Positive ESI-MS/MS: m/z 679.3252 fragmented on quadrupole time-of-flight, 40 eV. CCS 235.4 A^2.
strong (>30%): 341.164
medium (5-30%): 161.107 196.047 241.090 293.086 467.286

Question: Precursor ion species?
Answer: [2M+H]+
Question: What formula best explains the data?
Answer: C19H21N3O3
Question: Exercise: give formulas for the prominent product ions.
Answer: 161.107 C10H13N2+
Question: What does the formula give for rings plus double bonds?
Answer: 11
Question: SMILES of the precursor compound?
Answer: Cc1ccc(CNC(=O)C2COCC(=O)N2Cc2ccccc2)cn1
